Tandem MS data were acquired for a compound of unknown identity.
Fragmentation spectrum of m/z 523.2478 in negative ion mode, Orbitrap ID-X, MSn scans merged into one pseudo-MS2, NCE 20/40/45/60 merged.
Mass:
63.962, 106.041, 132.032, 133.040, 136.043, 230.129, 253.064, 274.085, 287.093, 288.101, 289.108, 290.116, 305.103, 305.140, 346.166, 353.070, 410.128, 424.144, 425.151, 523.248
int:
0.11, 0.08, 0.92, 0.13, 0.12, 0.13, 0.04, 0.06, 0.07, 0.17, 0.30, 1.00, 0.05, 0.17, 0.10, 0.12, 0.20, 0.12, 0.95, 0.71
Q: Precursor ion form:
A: [M-H]-
Q: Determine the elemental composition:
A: C27H36N6O3S
Q: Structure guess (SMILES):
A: Cc1cnc(Nc2ccc(OCCN3CCCC3)cc2)nc1Nc1cccc(S(=O)(=O)NC(C)(C)C)c1
Q: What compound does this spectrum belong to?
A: Fedratinib
